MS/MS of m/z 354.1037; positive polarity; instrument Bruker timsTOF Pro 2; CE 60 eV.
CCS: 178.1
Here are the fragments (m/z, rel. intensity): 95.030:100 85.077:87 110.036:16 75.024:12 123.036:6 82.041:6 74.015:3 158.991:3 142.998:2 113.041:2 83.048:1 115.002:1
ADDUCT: [M+H]+
FORMULA: C14H16FN5O3S
SMILES: O=C(Nc1cn[nH]c1)N1CCN(S(=O)(=O)c2ccc(F)cc2)CC1
NAME: 4-(4-fluorobenzenesulfonyl)-N-(1H-pyrazol-4-yl)piperazine-1-carboxamide
